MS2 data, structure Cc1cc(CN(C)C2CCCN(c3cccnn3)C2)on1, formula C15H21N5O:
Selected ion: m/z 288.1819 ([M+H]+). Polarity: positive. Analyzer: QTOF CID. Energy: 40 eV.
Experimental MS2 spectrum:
tall, >30%: [162.103 [C9H12N3+]; 134.072 [C7H8N3+]; 108.056 [C5H6N3+]]
medium, 5-30%: [120.056 [C6H6N3+]]
short, <5%: [133.064; 107.061 [C6H7N2+]; 81.045 [C4H5N2+]]
